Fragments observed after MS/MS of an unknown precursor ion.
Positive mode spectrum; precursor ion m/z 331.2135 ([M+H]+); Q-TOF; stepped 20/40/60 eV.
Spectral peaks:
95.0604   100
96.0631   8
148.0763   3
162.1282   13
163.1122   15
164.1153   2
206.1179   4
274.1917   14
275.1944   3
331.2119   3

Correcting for [M+H]+, the parent compound comes out at 331.2135 - 1.0073 = 330.2062 Da.
A 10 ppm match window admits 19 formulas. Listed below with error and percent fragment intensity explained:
C11H26N10S -0.1 ppm, 92%
C18H26N4O2 +2.0 ppm, 92%
C11H23FN10O +6.6 ppm, 94%
C16H25F3N4 +9.4 ppm, 94%
Although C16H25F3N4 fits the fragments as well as C18H26N4O2 does, the formula is C18H26N4O2 (+2.0 ppm, RDBE 8).
Major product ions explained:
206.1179 C12H16NO2+, loss of C6H11N3
163.1122 C11H15O+, loss of C7H12N4O
162.1282 C11H16N+, loss of C7H11N3O2
148.0763 C9H10NO+, loss of C9H17N3O
95.0604 C5H7N2+, loss of C13H20N2O2
Answer: C18H26N4O2, Cc1cc2c(o1)CC(C)(C)CC2NC(=O)N(C)Cc1cnn(C)c1
Caveat: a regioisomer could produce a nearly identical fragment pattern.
